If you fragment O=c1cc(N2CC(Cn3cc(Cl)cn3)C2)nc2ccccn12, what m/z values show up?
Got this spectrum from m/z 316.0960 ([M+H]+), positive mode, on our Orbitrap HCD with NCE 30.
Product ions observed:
ProductMz,Rel. Int.
145.0393,5
155.0366,9
174.0659,41
186.1022,15
197.0705,4
214.0972,100
222.0426,6
316.0959,50
